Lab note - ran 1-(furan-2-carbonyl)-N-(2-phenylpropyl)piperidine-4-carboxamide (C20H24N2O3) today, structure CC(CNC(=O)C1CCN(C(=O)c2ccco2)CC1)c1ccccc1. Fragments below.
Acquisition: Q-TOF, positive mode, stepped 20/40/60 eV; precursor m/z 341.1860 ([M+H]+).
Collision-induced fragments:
91.055,17 [C7H7+] 95.013,100 [C5H3O2+] 112.076,14 [C6H10NO+] 119.086,5 [C9H11+] 124.040,8 [C6H6NO2+] 136.113,4 [C9H14N+] 178.087,29 [C10H12NO2+] 206.082,21 [C11H12NO3+] 341.187,43 [C20H25N2O3+]
CCS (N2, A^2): 180.2
